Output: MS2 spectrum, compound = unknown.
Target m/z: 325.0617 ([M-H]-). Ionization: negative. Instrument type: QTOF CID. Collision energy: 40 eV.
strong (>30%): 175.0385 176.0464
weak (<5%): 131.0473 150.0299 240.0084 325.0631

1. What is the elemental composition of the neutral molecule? C12H14N4O5S
2. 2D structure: c1(=O)[nH]c(=O)c2cc(S(=O)(=O)N3CC(C)(O)C3)cnc2n1C
